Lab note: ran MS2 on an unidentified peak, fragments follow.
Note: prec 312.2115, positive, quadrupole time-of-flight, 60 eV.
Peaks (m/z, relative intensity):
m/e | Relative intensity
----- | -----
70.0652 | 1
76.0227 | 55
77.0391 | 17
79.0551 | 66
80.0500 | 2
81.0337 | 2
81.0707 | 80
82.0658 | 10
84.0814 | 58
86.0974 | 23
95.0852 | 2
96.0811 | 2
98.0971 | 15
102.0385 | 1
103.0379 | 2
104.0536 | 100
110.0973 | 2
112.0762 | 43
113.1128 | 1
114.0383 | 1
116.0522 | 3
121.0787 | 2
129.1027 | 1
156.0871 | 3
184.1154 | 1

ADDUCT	[M+H]+
FORMULA	C16H29N3OS
GROUPS	tertiary amine, urea, thioether
SMILES	CN(C(=O)NCC1(N2CCSCC2)CCCC1)C1CCC1
